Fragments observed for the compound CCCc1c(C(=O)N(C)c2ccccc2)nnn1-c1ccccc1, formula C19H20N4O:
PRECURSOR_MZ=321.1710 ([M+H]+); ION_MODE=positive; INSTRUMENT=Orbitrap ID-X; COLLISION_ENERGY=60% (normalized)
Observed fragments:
Mz = [69.0331,77.0382,95.0487,104.0490,105.0442,106.0646,117.0568,129.0568,130.0646,143.0725,146.0959,157.0517];
RelativeIntensity = [4,6,13,42,5,8,11,11,12,11,100,3];
